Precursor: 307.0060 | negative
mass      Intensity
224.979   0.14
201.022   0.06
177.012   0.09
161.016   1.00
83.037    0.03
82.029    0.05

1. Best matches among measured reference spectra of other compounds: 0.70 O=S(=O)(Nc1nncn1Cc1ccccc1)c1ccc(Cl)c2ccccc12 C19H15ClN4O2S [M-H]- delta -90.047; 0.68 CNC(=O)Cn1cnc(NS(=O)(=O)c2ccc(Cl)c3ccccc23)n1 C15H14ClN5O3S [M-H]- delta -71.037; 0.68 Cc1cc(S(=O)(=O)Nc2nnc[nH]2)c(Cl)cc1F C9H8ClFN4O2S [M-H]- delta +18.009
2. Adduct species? [M-H]-
3. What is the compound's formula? C12H9ClN4O2S
4. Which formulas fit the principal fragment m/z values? 224.979 C10H6ClO2S-; 161.016 C10H6Cl-
5. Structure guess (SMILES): O=S(=O)(Nc1nnc[nH]1)c1ccc(Cl)c2ccccc12
6. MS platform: Bruker timsTOF Pro 2
7. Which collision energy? 40 eV
8. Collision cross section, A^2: 162.1
